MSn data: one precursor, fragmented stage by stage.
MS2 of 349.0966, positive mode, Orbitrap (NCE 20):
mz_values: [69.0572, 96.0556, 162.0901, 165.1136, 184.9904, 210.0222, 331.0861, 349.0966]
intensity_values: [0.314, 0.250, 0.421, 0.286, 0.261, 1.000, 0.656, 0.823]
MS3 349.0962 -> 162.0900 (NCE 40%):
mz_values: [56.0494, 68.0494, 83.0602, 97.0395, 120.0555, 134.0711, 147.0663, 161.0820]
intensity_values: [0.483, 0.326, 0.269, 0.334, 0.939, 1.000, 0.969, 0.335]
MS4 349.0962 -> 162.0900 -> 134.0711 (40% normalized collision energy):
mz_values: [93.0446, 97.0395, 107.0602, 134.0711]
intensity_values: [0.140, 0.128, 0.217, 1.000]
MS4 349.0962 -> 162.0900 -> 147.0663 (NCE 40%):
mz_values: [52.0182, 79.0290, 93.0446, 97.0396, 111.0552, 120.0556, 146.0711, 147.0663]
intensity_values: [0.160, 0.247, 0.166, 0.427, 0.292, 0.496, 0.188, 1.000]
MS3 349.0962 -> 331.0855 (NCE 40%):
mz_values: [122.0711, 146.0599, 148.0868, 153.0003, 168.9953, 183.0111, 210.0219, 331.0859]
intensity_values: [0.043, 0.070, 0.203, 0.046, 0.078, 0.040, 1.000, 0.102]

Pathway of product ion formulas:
C15H17N4O4S+ -(C7H7O4S)-> C8H10N4+ -(CH2N)-> C7H8N3+
C15H17N4O4S+ -(C7H7O4S)-> C8H10N4+ -(CH3)-> C7H7N4+
C15H17N4O4S+ -(H2O)-> C15H15N4O3S+
Which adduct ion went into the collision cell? [M+H]+
What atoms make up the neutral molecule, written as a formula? C15H16N4O4S
Deduced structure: O=C(O)c1ccccc1S(=O)(=O)N1CCN(c2cnccn2)CC1
